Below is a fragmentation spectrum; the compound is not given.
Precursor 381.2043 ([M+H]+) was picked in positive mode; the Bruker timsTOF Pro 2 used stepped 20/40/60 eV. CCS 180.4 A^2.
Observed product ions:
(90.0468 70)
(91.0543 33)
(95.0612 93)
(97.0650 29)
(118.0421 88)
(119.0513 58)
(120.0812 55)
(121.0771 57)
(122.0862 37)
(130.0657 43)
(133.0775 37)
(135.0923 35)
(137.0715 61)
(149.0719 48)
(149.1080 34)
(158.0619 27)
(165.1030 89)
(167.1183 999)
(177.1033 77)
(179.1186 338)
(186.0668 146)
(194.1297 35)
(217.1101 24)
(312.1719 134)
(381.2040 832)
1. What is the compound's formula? C20H24N6O2
2. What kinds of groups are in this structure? amide, benzene ring, pyrazole
3. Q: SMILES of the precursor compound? Cn1nccc1C1OCCCC1CNC(=O)c1ccc(Cn2ccnn2)cc1
